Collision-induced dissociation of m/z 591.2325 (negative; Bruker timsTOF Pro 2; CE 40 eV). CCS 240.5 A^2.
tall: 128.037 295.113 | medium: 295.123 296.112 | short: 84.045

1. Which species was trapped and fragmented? [2M-H]-
2. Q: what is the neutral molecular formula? C14H20N2O3S
3. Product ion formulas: 128.037 C5H6NO3-, 84.045 C4H6NO-
4. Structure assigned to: 2-{[2-(4-tert-butyl-1,3-thiazol-2-yl)ethyl]carbamoyl}cyclopropane-1-carboxylic acid
5. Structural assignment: CC(C)(C)c1csc(CCNC(=O)C2CC2C(=O)O)n1
